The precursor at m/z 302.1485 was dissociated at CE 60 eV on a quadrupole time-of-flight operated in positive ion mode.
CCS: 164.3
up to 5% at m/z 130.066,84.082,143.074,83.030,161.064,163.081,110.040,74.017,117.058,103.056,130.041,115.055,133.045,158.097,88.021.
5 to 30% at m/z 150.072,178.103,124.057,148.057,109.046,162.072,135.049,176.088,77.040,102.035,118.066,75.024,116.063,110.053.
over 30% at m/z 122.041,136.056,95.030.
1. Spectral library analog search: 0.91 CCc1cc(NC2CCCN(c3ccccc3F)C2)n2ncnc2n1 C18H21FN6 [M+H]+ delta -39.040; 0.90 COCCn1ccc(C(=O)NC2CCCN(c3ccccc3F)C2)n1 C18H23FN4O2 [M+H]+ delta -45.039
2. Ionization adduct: [M+H]+
3. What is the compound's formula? C14H18F3N3O
4. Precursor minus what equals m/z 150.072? C8H9FN2
5. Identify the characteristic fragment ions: 84.082 = tetrahydropyridinium (piperidine type)
6. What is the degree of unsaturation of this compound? 6
7. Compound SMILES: O=C(NCC(F)F)NC1CCCN(c2ccccc2F)C1
